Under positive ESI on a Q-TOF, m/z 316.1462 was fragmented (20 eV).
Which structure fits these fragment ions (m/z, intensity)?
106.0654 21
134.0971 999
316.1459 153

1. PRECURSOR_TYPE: [M+H]+
2. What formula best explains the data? C17H18FN3O2
3. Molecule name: 5-{2-[ethyl(phenyl)amino]acetamido}-2-fluorobenzamide
4. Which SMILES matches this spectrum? CCN(CC(=O)Nc1ccc(F)c(C(N)=O)c1)c1ccccc1
